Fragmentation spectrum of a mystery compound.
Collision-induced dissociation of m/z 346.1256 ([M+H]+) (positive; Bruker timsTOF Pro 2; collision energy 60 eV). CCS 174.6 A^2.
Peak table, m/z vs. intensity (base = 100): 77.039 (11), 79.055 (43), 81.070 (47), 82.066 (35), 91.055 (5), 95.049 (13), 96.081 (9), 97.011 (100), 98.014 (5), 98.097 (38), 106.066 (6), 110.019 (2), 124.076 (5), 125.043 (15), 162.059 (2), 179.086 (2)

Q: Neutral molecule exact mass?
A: 345.1181
Q: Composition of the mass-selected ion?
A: C14H24N3O3S2+
Q: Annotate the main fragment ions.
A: 125.043 C7H9S+, 98.097 C6H12N+, 97.011 C5H5S+, 95.049 C6H7O+, 82.066 C5H8N+, 81.070 C6H9+, 79.055 C6H7+, 77.039 C6H5+
Q: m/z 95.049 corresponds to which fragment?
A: C6H7O+
Q: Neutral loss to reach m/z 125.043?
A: C7H15N3O3S
Q: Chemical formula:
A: C14H23N3O3S2
Q: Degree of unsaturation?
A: 5
Q: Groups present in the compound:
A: sulfonamide; urea; piperidine; thiophene
Q: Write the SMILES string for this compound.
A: CC(Cc1cccs1)NC(=O)N1CCC(CS(N)(=O)=O)CC1
